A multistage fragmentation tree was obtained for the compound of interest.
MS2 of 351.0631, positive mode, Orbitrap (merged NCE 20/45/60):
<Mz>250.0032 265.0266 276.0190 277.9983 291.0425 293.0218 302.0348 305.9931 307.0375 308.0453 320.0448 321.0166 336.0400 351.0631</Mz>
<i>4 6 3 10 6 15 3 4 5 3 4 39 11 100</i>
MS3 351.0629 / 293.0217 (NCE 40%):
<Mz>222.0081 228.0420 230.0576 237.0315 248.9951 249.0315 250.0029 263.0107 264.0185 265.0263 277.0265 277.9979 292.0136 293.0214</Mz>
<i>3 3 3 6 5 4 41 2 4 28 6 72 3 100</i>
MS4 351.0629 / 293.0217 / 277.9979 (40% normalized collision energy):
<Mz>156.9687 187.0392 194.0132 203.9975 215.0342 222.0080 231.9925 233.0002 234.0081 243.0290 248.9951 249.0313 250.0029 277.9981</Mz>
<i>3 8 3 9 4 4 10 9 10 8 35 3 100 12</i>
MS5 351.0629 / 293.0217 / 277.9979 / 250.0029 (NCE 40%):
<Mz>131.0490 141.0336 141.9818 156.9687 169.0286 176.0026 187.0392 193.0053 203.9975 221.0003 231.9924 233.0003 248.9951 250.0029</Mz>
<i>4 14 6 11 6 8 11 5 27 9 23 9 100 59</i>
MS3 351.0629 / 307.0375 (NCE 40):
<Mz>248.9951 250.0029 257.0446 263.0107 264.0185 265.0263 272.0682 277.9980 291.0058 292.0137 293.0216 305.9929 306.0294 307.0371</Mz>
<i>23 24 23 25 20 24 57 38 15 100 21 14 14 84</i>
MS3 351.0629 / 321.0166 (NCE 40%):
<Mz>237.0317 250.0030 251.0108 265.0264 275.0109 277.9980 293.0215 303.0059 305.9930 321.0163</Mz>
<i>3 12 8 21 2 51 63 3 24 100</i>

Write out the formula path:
C17H16ClO6+, minus C3H6O gives C14H10ClO5+, minus CH3 gives C13H7ClO5+, minus CO gives C12H7ClO4+
C17H16ClO6+, minus C2H4O gives C15H12ClO5+
C17H16ClO6+, minus C2H6 gives C15H10ClO6+
1. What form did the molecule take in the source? [M+H]+
2. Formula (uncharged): C17H15ClO6
3. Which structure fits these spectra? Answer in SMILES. COC1=CC(=O)C=C(C)C12Oc1c(Cl)c(OC)cc(OC)c1C2=O
4. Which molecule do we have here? Dehydrogriseofulvin
5. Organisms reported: Penicillium concentricum
